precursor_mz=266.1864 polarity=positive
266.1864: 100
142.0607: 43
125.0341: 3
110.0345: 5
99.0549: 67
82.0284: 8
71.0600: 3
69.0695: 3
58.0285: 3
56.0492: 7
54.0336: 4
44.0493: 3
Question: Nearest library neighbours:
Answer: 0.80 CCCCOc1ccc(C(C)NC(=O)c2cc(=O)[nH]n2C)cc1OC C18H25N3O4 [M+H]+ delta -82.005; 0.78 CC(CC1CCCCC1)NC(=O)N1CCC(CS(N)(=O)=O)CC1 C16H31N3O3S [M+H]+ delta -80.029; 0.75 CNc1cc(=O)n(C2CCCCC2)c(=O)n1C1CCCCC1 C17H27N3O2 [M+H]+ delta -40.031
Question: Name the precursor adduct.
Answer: [M+H]+
Question: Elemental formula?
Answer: C14H23N3O2
Question: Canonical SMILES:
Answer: CCC(NC(=O)c1cc(=O)[nH]n1C)C1CCCCC1
Question: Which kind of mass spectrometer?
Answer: Orbitrap ID-X
Question: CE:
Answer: NCE 20/45/60 merged
